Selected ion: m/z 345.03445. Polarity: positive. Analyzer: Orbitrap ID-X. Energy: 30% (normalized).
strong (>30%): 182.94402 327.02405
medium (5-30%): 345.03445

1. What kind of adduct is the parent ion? [M+H]+
2. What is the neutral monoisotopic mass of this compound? 344.0273
3. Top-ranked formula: C15H13BrN4O
4. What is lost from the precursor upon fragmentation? H2O (water) to 327.02405
5. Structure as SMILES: C(C)c1nc2c(NC(=O)c3ccccc3Br)cccn2n1
6. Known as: 2-BROMO-N-{2-ETHYL-[1,2,4]TRIAZOLO[1,5-A]PYRIDIN-8-YL}BENZAMIDE
